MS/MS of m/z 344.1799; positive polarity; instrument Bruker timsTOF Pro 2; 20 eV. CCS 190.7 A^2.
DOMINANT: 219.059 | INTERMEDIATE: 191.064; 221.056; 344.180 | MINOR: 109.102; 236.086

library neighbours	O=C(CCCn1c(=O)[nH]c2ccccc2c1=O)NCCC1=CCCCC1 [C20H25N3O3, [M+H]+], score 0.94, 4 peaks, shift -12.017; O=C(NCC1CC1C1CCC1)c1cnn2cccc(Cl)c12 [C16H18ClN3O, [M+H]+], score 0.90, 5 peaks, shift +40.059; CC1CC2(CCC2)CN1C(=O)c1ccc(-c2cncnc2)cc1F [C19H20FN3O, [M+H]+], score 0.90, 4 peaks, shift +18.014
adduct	[M+H]+
formula	C19H25N3OS
fragments	236.086 C11H14N3OS+; 219.059 C11H11N2OS+; 191.064 C10H11N2S+
name	2-[(3-cyano-4,5,6-trimethylpyridin-2-yl)sulfanyl]-N-[2-(cyclohex-1-en-1-yl)ethyl]acetamide
smiles	Cc1nc(SCC(=O)NCCC2=CCCCC2)c(C#N)c(C)c1C
